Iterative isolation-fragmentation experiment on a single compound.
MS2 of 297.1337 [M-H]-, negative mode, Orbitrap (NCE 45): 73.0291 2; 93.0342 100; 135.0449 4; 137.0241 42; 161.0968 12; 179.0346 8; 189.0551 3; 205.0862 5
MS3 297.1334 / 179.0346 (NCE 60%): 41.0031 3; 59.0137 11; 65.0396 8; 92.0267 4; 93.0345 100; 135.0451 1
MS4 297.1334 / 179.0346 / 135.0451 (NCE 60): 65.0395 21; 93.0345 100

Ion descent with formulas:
C15H21O6-, minus C6H14O2 gives C9H7O4-, minus CO2 gives C8H7O2-
So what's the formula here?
C15H22O6
Superclass/class:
Lipids and lipid-like molecules > Prenol lipids > Sesquiterpenoids
Candidate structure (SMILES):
CC(O)(CO)CCCC(C)(O)c1ccc(C(=O)O)cc1O
What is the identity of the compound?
3-hydroxy-4-(2,6,7-trihydroxy-6-methylheptan-2-yl)benzoic acid
